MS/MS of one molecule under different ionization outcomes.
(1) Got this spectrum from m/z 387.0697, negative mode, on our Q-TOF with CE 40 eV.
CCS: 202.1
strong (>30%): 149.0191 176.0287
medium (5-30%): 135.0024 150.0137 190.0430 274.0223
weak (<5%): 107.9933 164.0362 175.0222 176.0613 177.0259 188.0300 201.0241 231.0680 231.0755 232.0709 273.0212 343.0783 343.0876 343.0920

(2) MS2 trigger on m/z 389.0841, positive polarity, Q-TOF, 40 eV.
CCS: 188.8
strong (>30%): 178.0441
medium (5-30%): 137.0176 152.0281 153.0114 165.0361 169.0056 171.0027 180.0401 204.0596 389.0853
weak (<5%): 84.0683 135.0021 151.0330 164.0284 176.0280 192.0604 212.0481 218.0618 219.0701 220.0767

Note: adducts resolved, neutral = 388.0770 from 387.0697 as [M-H]-; 388.0768 from 389.0841 as [M+H]+.
Predicted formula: C18H17ClN4O2S
Fragment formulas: from the [M+H]+ precursor, 204.0596 C10H10N3S+, 178.0441 C8H8N3S+, 169.0056 C8H6ClO2+, 152.0281 C6H6N3S+, 137.0176 C6H5N2S+
Any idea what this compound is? 4-chloro-3-[(4-{thieno[2,3-d]pyrimidin-4-yl}piperazin-1-yl)methyl]benzoic acid
Structural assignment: O=C(O)c1ccc(Cl)c(CN2CCN(c3ncnc4sccc34)CC2)c1
